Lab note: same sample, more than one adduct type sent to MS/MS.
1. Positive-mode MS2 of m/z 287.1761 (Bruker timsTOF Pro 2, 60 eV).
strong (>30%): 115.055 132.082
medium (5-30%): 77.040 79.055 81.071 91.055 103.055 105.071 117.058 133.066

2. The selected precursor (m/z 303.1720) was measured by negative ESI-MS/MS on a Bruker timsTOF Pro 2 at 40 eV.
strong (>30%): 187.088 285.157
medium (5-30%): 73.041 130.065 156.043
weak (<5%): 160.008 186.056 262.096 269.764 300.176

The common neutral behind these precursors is 304.1794 from 287.1761 as [M+H-H2O]+; 304.1793 from 303.1720 as [M-H]-.
Formula	C17H24N2O3
Fragments	from the [M-H]- precursor, 187.088 C11H11N2O-, 186.056 C11H8NO2-, 130.065 C9H8N-, 73.041 C2H5N2O-
Smiles	C1c2ccccc2C(NC(=O)CNC(=O)CCC(C)C)C1O
